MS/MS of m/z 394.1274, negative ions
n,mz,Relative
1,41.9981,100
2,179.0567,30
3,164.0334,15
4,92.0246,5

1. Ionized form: [M-H]-
2. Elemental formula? C18H17N7O4
3. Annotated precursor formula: C18H16N7O4-
4. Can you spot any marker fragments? 41.9981 = cyanate
5. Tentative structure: Cn1ccnc1C1(CNC(=O)c2ccc(-n3cc[nH]c3=O)cc2)NC(=O)NC1=O
6. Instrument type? Orbitrap ID-X
7. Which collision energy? NCE 60
